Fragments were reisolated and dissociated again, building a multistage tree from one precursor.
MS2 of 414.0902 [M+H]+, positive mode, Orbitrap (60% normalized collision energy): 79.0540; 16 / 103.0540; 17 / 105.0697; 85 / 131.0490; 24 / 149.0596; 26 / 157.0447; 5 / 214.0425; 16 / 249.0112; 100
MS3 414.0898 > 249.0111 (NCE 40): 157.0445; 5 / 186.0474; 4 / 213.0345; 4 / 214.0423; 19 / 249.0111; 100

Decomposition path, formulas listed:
C22H18ClFNO4+ -(C9H11NO2)-> C13H7ClFO2+
{"formula": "C22H17ClFNO4", "smiles": "CC(NC(=O)c1cc(Cl)ccc1Oc1ccc(F)cc1)c1ccc(C(=O)O)cc1"}
